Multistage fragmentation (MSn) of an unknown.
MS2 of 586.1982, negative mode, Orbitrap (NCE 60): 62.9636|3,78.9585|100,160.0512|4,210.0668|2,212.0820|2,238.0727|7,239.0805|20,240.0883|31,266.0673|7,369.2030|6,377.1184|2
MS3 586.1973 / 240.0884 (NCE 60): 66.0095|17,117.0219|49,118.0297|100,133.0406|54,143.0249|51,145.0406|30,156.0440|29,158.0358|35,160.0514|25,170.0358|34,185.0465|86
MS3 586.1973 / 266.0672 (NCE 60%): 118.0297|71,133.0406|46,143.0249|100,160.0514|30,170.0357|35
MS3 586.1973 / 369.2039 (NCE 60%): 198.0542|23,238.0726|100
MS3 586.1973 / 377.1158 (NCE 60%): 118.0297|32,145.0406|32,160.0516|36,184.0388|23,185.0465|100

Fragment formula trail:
C26H30FN7O6P-, minus C7H5FNO4P gives C19H25N6O2-
Q: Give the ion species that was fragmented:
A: [M-H]-
Q: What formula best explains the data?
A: C26H31FN7O6P
Q: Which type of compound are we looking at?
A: Benzodiazines
Q: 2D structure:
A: CCN(CCCOc1ccc2c(Nc3cc(CC(=O)Nc4cccc(F)c4)[nH]n3)ncnc2c1)CCOP(=O)(O)O
Q: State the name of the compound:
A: Barasertib
